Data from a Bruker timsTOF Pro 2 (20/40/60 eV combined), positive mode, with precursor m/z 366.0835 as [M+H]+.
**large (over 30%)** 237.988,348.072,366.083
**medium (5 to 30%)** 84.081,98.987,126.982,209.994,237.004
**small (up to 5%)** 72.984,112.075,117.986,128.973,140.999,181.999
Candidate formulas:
C14H15ClF3N3O3 (+2.2 ppm), C12H26Cl2NO3PS (+3.9 ppm), C10H11ClF3N9O (+9.6 ppm); 124 CHNOPSFCl formulas within 10 ppm
Composition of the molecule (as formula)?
C14H15ClF3N3O3
Functional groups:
amide; lactam; pyridine; trifluoromethyl; aryl chloride
Structure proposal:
O=C(NC1CCCCNC1=O)c1cnc(OCC(F)(F)F)c(Cl)c1
